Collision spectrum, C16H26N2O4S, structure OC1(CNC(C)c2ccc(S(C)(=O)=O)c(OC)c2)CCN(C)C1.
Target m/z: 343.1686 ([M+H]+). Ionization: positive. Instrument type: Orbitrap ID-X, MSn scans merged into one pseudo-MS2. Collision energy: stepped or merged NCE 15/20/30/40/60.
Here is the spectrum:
42.0338 47 C2H4N+
65.0385 149 C5H5+
69.0572 77 C4H7N+
70.0650 101 C4H8N+
77.0385 48 C6H5+
78.0463 62 C6H6+
84.0807 521 C5H10N+
91.0542 459 C7H7+
95.0491 52 C6H7O+
103.0542 103 C8H7+
119.0491 194
121.0648 262
131.1179 439 C6H15N2O+
134.0727 50 C9H10O+
135.0441 200
150.0676 79
151.0390 46
151.0754 716
213.0581 171 C10H13O3S+
343.1684 999 C16H27N2O4S+
